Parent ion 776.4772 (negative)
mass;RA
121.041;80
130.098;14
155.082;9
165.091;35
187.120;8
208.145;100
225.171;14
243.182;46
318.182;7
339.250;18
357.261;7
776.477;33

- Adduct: [M-H]-
- Formula: C36H63N11O8
- Fragment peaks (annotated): 243.182 C11H23N4O2-; 225.171 C11H21N4O-; 208.145 C11H18N3O-; 187.120 C7H15N4O2-; 165.091 C8H11N3O-; 155.082 C7H11N2O2-; 130.098 C5H12N3O-; 121.041 C6H5N2O-
- Substructure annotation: amide, primary amine, guanidine, furan
- Resolved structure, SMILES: NCCCC(NC(=O)C(CC(C)C)NC(=O)C(CCCN=C(N)N)NC(=O)CNC(=O)C(NC(=O)C(CC(C)C)NC(=O)c1ccco1)C(C)CC)C(N)=O
- Which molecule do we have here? 2-furoyl-LIGRLO-amide
- Instrument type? Orbitrap ID-X, MSn scans merged into one pseudo-MS2
- Which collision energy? stepped or merged NCE 20/40/45/60
